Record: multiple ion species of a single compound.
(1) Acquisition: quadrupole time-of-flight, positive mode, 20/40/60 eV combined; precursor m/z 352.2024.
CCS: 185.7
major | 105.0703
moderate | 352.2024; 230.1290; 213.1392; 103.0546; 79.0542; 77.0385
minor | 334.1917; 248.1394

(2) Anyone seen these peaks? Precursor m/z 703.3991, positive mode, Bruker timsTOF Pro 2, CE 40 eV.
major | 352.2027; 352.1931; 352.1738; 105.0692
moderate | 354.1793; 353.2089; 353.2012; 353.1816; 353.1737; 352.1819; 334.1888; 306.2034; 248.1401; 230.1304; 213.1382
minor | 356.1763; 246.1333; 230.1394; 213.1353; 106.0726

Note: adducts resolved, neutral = 351.1951 from 352.2024 as [M+H]+, 351.1959 from 703.3991 as [2M+H]+.
- What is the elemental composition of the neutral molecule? C21H25N3O2
- What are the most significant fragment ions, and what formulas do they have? from the [2M+H]+ precursor, 352.2027 C21H26N3O2+, 248.1401 C13H18N3O2+, 230.1304 C13H16N3O+, 213.1382 C14H17N2+, 105.0692 C8H9+
- Putative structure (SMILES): Cc1ccccc1CN(Cc1ccccn1)C(=O)C1CCCCC(=O)N1
